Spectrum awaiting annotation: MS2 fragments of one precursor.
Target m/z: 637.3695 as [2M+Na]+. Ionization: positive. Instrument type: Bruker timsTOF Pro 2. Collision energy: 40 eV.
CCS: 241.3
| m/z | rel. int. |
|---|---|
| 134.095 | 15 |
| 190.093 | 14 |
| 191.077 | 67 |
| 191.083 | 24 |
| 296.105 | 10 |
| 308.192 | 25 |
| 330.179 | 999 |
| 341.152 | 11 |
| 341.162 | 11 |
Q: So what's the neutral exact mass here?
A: 307.1896
Q: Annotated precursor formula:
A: C32H50N6NaO6+
Q: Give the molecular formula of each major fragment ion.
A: 330.179 C16H25N3NaO3+
Q: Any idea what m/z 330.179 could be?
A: C16H25N3NaO3+
Q: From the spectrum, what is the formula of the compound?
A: C16H25N3O3
Q: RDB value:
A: 6
Q: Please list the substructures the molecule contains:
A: carboxylic acid; amide; pyrazole
Q: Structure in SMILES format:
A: Cc1nn(C)cc1CCC(=O)NC1(C(=O)O)CCC(C)CC1
